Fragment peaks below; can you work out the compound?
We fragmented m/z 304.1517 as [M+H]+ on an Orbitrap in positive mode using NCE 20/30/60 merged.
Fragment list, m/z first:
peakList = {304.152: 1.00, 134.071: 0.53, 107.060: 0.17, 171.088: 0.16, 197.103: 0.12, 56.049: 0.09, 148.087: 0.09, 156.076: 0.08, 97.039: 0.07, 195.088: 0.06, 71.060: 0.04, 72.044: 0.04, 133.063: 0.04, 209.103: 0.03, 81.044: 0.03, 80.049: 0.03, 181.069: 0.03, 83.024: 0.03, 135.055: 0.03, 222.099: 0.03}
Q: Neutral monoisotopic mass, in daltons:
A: 303.1444
Q: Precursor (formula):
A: C13H18N7O2+
Q: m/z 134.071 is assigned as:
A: C7H8N3+
Q: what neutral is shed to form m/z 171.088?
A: C7H7N3
Q: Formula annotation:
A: C13H17N7O2
Q: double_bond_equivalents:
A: 9
Q: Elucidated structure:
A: COc1nc(OC)nc(N(C)C2CN(c3cnccn3)C2)n1
